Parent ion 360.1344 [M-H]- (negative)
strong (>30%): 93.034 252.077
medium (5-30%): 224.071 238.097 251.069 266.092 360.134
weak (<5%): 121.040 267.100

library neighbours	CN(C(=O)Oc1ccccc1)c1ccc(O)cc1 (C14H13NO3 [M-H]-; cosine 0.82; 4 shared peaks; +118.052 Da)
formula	C21H19N3O3
smiles	c1ncccc1C(=O)NN=Cc1ccc(OC)c(COc2ccccc2)c1
instrument	Orbitrap ID-X
collision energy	NCE 30
